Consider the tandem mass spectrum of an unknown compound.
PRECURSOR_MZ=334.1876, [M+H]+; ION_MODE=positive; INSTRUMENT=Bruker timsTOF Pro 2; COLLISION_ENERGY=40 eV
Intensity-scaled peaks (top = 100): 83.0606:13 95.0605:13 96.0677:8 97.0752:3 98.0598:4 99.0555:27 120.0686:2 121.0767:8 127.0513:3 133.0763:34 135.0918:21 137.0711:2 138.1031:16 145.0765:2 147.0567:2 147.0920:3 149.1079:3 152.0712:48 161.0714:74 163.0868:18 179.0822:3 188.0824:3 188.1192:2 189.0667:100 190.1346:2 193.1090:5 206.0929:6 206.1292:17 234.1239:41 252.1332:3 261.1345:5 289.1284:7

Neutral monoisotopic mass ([M+H]+): 334.1876 - 1.0073 = 333.1803 Da
With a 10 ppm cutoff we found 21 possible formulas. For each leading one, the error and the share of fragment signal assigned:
C16H23N5O3 +0.7 ppm, 95%
C11H24ClN9O +3.3 ppm, 64%
C10H24N9O2P +3.8 ppm, 60%
C16H26ClF2N3 +6.0 ppm, 33%
C14H22F3N5O +8.0 ppm, 50%
Fragment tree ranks C16H23N5O3 first (+0.7 ppm, RDBE 8).
Candidate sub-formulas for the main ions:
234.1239 C12H16N3O2+, loss of C4H8N2O
189.0667 C10H9N2O2+, loss of C6H15N3O
161.0714 C9H9N2O+, loss of C7H15N3O2
152.0712 C8H10NO2+, loss of C8H14N4O
133.0763 C8H9N2+, loss of C8H15N3O3
Substructure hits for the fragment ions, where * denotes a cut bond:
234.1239 *C(=O)C1CCC(=O)N(CC)C1c1nccn1C
152.0712 *C(=O)C1CCC(=O)N(CC)C1*
Hence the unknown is CCN1C(=O)CCC(C(=O)N2CCNC(=O)C2)C1c1nccn1C, corresponding to C16H23N5O3.
